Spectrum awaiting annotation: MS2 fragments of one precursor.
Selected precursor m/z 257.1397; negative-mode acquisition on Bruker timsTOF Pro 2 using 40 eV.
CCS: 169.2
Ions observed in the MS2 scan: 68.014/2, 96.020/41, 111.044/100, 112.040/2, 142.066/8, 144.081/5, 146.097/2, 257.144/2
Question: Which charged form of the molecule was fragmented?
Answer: [M-H]-
Question: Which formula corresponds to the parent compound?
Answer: C14H18N4O
Question: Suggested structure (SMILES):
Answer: Cc1ccc2c(c1)CCCN2Cc1nn(C)c(=O)[nH]1
